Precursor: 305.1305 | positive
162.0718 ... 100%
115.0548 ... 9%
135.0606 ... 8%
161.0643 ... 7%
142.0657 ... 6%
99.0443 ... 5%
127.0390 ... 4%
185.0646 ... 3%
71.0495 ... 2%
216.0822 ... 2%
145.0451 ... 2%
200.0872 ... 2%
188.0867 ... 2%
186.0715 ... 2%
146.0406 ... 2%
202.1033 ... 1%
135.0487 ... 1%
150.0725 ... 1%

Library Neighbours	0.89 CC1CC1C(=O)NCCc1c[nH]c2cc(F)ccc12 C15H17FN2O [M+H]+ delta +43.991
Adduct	[M+H]+
Candidate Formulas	C11H20F4N2OS (-0.1 ppm), C13H18F2N2O4 (-0.8 ppm), C16H17FN2O3 (+3.0 ppm), C11H18ClFN6O (+5.8 ppm), C14H17ClN6 (+9.5 ppm); 44 CHNOPSFCl formulas within 10 ppm
Formula	C16H17FN2O3
Smiles	COC(=O)C1CC1C(=O)NCCc1c[nH]c2ccc(F)cc12
Instrument	Bruker timsTOF Pro 2
Collision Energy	40 eV
Ccs	167.9
